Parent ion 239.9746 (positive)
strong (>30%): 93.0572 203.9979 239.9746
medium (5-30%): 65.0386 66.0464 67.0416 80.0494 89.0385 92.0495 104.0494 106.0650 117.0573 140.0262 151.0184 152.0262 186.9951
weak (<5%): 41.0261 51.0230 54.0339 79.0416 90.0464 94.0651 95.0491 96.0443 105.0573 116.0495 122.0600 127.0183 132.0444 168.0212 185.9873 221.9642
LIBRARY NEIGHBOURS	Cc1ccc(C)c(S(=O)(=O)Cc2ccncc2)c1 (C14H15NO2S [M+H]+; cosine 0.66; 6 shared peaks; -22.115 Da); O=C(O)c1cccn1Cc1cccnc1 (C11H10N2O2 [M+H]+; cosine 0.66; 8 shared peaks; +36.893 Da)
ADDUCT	[M+H]+
NEUTRAL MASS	238.9671
FORMULA	C8H8Cl3NO
PRECURSOR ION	C8H9Cl3NO+
FRAGMENTS	203.9979 C8H8Cl2NO+; 186.9951 C8H7Cl2N+; 140.0262 C7H7ClN+; 93.0572 C6H7N+; 92.0495 C6H6N+
RDBE	4
CLASS	Pyridines and derivatives
NAME	PETCM
SMILES	ClC(Cl)(Cl)C(O)Cc1ccncc1
INSTRUMENT	Orbitrap ID-X, MSn scans merged into one pseudo-MS2
COLLISION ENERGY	merged NCE 20/40/45/60
